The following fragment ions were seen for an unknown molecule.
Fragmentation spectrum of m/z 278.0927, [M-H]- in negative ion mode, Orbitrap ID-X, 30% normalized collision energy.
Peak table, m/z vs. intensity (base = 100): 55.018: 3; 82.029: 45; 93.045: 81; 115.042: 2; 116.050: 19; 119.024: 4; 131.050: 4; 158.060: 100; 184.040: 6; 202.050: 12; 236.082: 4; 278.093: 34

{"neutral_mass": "279.1008", "precursor_ion": "C16H12N3O2-", "fragments": "184.040 C11H6NO2-, 158.060 C10H8NO-, 116.050 C8H6N-, 93.045 C5H5N2-, 82.029 C4H4NO-", "formula": "C16H13N3O2", "rdbe": "12", "groups": "amide, benzene ring, pyridine", "smiles": "Cc1onc(-c2ccccc2)c1C(=O)Nc1ccncc1"}
